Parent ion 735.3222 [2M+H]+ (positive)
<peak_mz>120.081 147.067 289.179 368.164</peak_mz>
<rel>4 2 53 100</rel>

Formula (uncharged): C17H25N3O4S. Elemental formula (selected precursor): C34H51N6O8S2+. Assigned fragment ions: 120.081 C8H10N+. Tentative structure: CC(=O)N1CCC(NC(=O)CN(c2ccccc2C)S(C)(=O)=O)CC1. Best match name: N-(1-acetylpiperidin-4-yl)-2-[N-(2-methylphenyl)methanesulfonamido]acetamide. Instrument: Bruker timsTOF Pro 2. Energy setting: 40 eV. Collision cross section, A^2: 258.8.
